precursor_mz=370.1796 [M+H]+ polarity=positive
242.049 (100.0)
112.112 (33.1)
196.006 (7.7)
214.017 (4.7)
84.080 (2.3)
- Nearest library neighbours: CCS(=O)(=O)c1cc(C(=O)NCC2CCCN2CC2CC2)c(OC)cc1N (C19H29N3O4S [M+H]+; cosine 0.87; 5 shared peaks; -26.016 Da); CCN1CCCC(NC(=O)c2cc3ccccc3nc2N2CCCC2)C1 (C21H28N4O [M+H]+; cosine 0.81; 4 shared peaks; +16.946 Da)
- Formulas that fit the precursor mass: C17H27N3O4S (+0.3 ppm), C10H24FN9O3S (+4.4 ppm), C22H24FNO3 (-4.6 ppm), C16H32ClNO4S (-4.7 ppm); 34 CHNOPSFCl formulas within 5 ppm
- Molecular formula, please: C17H27N3O4S
- Fragment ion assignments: 242.049 C10H12NO4S+, 214.017 C8H8NO4S+, 196.006 C8H6NO3S+, 112.112 C7H14N+
- Which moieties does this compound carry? amide, sulfone, methoxy, tertiary amine, aniline nitrogen, benzene ring, pyrrolidine
- Top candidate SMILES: CCN1CCCC1CNC(=O)c1cc(S(=O)(=O)CC)c(N)cc1OC
- Proper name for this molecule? amisulpride
- Instrument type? Orbitrap ID-X
- Which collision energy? NCE 45%
